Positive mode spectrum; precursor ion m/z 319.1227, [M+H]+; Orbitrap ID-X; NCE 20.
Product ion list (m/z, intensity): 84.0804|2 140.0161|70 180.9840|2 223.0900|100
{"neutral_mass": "318.1150", "candidate_formulas": "C23H14N2 (-0.9 ppm), C15H18N4O2S (+1.2 ppm), C10H19ClN8S (+3.9 ppm); 27 CHNOPSFCl formulas within 5 ppm", "formula": "C15H18N4O2S", "fragments": "223.0900 C11H15N2OS+; 140.0161 C6H6NOS+", "smiles": "Cc1nc(C)c(C(=O)N2CCCC(Oc3cccnn3)C2)s1"}
